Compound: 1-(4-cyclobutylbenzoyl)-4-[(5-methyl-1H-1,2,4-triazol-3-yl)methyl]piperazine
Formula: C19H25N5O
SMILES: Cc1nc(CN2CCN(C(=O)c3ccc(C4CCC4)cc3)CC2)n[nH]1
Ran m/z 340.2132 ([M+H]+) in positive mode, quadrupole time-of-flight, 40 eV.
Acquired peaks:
84.0687	2
103.0546	7
131.0496	100
159.0811	86
174.0923	4
257.1649	4
